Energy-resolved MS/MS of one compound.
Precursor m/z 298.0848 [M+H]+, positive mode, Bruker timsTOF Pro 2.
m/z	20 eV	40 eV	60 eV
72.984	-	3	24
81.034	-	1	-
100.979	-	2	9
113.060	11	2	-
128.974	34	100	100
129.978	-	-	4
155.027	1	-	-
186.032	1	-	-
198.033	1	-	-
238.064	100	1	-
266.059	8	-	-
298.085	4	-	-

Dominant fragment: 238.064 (C12H13ClNO2+) at low energy, 128.974 (C5H2ClO2+) at high energy.
1. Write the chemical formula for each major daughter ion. 238.064 C12H13ClNO2+; 128.974 C5H2ClO2+; 113.060 C6H9O2+; 72.984 C3H2Cl+
2. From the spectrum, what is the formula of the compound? C14H16ClNO4
3. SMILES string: COC(=O)C1(N(C(=O)c2ccc(Cl)o2)C2CC2)CCC1
